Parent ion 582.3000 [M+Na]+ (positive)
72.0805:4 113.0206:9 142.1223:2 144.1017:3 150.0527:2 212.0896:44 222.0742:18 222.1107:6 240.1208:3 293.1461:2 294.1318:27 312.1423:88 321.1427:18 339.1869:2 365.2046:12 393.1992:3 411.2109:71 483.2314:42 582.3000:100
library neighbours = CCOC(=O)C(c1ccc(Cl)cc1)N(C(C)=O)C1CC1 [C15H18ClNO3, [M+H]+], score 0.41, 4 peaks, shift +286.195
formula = C26H45N3O10
diagnostic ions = 72.0805 = valine immonium
smiles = CC(O)C(=O)NC(C(=O)OC(C(=O)NC(C(=O)OC(C)C(=O)NC(C(=O)O)C(C)C)C(C)C)C(C)C)C(C)C
instrument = Orbitrap ID-X
collision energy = stepped or merged NCE 20/45/60
